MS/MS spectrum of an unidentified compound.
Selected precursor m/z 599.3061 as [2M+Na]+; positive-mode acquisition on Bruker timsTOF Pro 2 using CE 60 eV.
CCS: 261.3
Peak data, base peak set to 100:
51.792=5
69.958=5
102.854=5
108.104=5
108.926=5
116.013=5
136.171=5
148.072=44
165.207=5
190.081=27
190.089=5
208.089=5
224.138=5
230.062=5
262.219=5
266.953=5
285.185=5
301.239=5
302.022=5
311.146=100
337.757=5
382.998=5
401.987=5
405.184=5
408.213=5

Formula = C15H20N4O2
Groups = amide; benzene ring
Smiles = CCn1nc(C)nc1NC(=O)COc1ccc(C)c(C)c1
